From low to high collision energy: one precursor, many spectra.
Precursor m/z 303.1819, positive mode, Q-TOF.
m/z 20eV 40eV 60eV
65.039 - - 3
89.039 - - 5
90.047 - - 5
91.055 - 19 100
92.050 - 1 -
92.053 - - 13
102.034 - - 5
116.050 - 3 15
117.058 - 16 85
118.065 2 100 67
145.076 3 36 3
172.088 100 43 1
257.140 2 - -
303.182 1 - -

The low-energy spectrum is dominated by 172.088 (C10H10N3+), the high-energy spectrum by 91.055 (C7H7+).
Give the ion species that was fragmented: [M+H]+
Based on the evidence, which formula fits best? C16H22N4O2
Proposed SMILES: C1(NCc2ccc(-n3cncn3)c(C)c2)COCC1OCC
